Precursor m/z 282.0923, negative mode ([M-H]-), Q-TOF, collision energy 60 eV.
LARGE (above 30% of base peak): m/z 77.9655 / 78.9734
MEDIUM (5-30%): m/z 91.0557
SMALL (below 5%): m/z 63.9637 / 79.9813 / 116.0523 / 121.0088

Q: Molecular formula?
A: C12H17N3O3S
Q: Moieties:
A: amide, sulfonamide, benzene ring, piperazine
Q: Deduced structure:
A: Cc1cccc(C(=O)N2CCN(S(N)(=O)=O)CC2)c1
